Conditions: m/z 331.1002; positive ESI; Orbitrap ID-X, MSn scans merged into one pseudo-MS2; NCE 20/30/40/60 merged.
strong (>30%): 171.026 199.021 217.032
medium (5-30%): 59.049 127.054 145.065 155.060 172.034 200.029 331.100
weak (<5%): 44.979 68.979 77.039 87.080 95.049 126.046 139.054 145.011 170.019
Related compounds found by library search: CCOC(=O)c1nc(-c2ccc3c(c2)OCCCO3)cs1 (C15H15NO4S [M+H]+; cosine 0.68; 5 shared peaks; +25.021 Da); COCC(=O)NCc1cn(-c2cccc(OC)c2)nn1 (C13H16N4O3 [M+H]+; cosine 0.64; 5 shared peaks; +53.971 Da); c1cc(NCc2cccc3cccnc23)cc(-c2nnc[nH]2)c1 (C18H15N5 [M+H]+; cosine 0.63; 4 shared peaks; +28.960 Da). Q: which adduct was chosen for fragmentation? [M+H]+. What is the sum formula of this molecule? C18H18O4S. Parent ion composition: C18H19O4S+. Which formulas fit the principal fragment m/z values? 217.032 C12H9O2S+, 200.029 C12H8OS+, 199.021 C12H7OS+, 172.034 C11H8S+, 171.026 C11H7S+. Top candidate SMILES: CCOC(=O)C(C)(C)Oc1cccc2c3ccccc3[s+]([O-])c12.
